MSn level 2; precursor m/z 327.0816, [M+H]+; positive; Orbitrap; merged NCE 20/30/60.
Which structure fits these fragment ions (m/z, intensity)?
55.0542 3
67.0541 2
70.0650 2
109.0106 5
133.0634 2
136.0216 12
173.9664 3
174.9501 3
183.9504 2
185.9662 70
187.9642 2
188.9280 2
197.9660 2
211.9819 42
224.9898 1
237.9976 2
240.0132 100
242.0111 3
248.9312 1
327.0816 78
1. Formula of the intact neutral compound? C13H19BrN4O
2. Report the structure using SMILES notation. OC1CCN(C2CCN(c3ncc(Br)cn3)CC2)C1
